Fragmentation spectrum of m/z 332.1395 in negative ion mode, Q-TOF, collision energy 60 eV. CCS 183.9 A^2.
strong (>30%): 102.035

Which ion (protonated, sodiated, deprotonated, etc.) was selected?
[M-H]-
Formula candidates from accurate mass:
C15H20ClN7 (-0.3 ppm), C10H17F2N9O2 (-1.7 ppm), C20H19N3O2 (-2.9 ppm), C11H24FNO9 (+9.8 ppm); 48 CHNOPSFCl formulas within 10 ppm
Neutral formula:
C20H19N3O2
For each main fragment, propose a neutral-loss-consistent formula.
102.035 C7H4N-
Which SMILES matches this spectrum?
N#Cc1cccc(C(=O)NC2CCCN(C(=O)c3ccccc3)C2)c1
